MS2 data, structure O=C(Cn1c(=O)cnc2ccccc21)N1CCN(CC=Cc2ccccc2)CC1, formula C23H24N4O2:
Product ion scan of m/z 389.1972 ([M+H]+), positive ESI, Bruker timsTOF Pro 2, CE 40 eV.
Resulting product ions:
91.0547 ... 6 C7H7+; 115.0547 ... 17 C9H7+; 117.0704 ... 100 C9H9+; 131.0609 ... 4 C8H7N2+; 159.0559 ... 4 C9H7N2O+; 187.0506 ... 3 C10H7N2O2+
